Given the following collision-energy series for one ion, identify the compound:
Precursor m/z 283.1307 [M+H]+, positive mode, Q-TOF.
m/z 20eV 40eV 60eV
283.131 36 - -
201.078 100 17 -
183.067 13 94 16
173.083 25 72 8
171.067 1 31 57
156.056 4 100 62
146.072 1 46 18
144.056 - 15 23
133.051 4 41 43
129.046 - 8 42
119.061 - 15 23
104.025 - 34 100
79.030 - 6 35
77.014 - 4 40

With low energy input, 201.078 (C10H9N4O+) is the prominent product ion; with high energy input, 104.025 (C5H2N3+) is.
formula: C14H14N6O
smiles: N#Cc1nccnc1N1CCC(c2nc(C3CC3)no2)C1
